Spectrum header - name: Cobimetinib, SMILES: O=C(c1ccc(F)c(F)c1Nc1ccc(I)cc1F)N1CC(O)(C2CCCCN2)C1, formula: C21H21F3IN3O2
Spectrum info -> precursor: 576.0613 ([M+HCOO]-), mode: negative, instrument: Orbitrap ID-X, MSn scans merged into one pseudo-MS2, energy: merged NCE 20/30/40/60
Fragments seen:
126.9047; 100 (I-) | 235.9370; 33 (C6H4FIN-) | 293.1097; 9 | 384.9637; 16 | 404.9706; 10 | 530.0541; 32 (C21H20F3IN3O2-)
